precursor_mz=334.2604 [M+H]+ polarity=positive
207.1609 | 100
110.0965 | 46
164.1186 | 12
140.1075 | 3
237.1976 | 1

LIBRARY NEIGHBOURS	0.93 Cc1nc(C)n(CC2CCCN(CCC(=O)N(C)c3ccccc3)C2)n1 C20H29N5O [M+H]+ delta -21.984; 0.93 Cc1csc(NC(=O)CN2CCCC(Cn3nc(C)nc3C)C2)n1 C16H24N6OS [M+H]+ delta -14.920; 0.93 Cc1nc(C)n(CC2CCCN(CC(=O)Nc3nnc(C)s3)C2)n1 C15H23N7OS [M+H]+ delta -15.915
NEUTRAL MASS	333.2529
FORMULA	C18H31N5O
FRAGMENTS	207.1609 C11H19N4+; 164.1186 C9H14N3+; 110.0965 C7H12N+
SMILES	Cc1nc(C)n(CC2CCCN(CCC(=O)N3CCCCC3)C2)n1
INSTRUMENT	Bruker timsTOF Pro 2
COLLISION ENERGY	40 eV
CCS	180.2
